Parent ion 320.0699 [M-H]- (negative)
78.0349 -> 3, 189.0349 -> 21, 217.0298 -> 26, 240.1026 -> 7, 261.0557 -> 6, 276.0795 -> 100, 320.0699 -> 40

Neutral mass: 321.0768. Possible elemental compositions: C9H15F4N3O3S (+0.5 ppm), C16H16ClNO4 (+1.2 ppm), C9H22Cl2N3O3P (-1.3 ppm), C9H13ClF5N5 (-2.5 ppm); 32 CHNOPSFCl formulas within 5 ppm. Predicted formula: C16H16ClNO4. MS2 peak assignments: 276.0795 C15H15ClNO2-; 261.0557 C14H12ClNO2-; 240.1026 C15H14NO2-. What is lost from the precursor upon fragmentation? CO2 (carbon dioxide) to 276.0795. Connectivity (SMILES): CCOC(=O)c1cc(-c2cc(Cl)ccc2C(=O)O)n(C)c1C. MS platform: Orbitrap ID-X, MSn scans merged into one pseudo-MS2. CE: merged NCE 20/30/40/60.
